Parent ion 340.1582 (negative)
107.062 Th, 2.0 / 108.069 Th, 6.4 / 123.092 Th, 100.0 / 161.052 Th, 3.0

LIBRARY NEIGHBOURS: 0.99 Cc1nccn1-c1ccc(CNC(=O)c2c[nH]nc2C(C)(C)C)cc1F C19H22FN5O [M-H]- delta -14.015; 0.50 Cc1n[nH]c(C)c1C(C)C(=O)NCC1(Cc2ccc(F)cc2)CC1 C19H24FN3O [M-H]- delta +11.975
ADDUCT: [M-H]-
FORMULA: C18H20FN5O
FRAGMENTS: 161.052 C9H6FN2-, 123.092 C7H11N2-
SMILES: Cc1n[nH]c(C(C)C)c1C(=O)NCc1ccc(-n2ccnc2)c(F)c1
NAME: N-{[3-fluoro-4-(1H-imidazol-1-yl)phenyl]methyl}-3-methyl-5-(propan-2-yl)-1H-pyrazole-4-carboxamide
INSTRUMENT: Bruker timsTOF Pro 2
COLLISION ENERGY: 40 eV
CCS: 192.2
